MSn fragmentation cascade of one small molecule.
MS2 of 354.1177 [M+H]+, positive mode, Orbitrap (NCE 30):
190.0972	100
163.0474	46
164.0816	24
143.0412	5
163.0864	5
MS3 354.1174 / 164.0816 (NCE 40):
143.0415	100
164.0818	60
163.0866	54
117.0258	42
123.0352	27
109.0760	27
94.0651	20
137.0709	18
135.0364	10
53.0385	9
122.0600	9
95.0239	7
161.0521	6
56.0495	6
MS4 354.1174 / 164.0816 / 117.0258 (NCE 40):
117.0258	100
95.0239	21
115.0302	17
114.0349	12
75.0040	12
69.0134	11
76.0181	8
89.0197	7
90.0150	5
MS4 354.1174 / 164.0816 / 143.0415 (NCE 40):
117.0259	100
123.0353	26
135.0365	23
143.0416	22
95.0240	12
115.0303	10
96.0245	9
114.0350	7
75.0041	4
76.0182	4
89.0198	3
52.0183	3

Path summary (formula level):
C15H15F3N5O2+, minus C7H5F3N2O gives C8H10N3O+
Provide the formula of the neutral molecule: C15H14F3N5O2. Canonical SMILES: Cc1ccc(-c2noc(C(C)n3ccc(C(F)(F)F)n3)n2)c(=O)n1C.
